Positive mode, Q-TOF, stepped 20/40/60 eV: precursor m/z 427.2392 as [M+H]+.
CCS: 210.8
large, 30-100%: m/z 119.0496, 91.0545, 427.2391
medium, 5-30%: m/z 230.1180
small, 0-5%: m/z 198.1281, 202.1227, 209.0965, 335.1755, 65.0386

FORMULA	C28H30N2O2
GROUPS	amide, benzene ring, piperidine
SMILES	Cc1ccc(N(Cc2ccccc2)C(=O)C2CCN(C(=O)c3ccccc3C)CC2)cc1
